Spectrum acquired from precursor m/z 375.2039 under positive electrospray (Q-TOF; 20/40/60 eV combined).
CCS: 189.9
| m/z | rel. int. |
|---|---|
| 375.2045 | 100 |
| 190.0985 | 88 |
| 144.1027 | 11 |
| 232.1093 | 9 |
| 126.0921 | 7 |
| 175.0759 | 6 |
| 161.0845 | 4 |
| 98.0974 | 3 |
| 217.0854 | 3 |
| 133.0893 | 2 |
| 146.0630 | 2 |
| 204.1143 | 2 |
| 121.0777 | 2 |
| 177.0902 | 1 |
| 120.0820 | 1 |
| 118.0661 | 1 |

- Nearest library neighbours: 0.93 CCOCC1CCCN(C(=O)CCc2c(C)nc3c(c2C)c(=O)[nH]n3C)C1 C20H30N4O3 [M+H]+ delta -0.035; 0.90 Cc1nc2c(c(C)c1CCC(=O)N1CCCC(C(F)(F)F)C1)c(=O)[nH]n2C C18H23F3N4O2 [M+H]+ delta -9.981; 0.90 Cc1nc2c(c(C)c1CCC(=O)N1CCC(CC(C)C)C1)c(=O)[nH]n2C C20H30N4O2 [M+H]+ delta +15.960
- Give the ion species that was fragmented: [M+H]+
- Which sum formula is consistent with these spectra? C19H26N4O4
- Connectivity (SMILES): Cc1nc2c(c(C)c1CCC(=O)N1CCCC(C(=O)O)C1C)c(=O)[nH]n2C
